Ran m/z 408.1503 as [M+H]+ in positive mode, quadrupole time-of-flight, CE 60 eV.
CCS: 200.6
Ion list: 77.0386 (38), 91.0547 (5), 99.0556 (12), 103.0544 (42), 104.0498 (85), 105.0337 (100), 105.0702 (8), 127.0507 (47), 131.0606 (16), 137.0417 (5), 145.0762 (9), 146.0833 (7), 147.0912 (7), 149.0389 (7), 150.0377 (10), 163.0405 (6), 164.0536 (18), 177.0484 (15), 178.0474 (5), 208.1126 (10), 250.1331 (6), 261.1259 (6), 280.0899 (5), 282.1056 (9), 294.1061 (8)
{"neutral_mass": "407.1416", "precursor_ion": "C21H22N5O2S+", "fragments": "294.1061 C17H16N3S+; 282.1056 C16H16N3S+; 280.0899 C16H14N3S+; 127.0507 C5H7N2O2+; 105.0702 C8H9+; 103.0544 C8H7+; 99.0556 C4H7N2O+; 77.0386 C6H5+", "diagnostic_ions": "77.0386 = phenyl", "formula": "C21H21N5O2S", "rdbe": "14", "groups": "amide, urea, thioether, benzene ring", "smiles": "Cc1ccc(-n2c(SCC(=O)N3CCNC3=O)nnc2-c2ccccc2)cc1C", "name": "1-(2-{[4-(3,4-dimethylphenyl)-5-phenyl-4H-1,2,4-triazol-3-yl]sulfanyl}acetyl)imidazolidin-2-one"}
